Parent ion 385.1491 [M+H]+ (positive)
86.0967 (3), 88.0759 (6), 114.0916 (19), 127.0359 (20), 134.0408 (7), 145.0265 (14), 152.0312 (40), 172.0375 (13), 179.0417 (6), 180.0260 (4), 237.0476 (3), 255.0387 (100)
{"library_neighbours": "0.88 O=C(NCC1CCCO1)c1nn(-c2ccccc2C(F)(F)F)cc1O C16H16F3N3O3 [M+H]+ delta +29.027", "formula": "C17H19F3N4O3", "smiles": "CN1CCOC(CNC(=O)c2nn(-c3ccccc3C(F)(F)F)cc2O)C1", "instrument": "Bruker timsTOF Pro 2", "collision_energy": "60 eV", "ccs": "191.3"}
